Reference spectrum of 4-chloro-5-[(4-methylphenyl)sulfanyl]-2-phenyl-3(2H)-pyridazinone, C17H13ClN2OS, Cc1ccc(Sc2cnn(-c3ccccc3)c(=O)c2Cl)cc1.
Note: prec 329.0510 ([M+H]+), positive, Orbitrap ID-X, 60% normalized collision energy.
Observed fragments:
- Intense (30-100%): 95.0490; 146.0601; 123.0262 [C7H7S+]; 250.0689; 105.0446; 92.0493; 329.0519 [C17H14ClN2OS+]
- Moderate (5-30%): 118.0651; 119.0491; 91.0541 [C7H7+]; 148.0342; 253.0203 [C11H10ClN2OS+]
